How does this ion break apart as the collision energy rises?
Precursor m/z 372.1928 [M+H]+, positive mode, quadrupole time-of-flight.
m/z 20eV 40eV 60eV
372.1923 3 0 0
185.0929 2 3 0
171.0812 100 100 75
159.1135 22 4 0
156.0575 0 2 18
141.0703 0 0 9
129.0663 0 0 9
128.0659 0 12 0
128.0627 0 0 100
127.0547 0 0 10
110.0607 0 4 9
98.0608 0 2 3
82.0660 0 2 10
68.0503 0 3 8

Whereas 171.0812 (C12H11O+) is the most intense fragment under gentle conditions, 128.0627 (C10H8+) prevails under harsh ones.
Based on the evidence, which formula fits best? C20H25N3O4
Structure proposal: C(=O)(NCc1cc(OC)c2ccccc2c1)N1CC(O)C(CC(=O)NC)C1
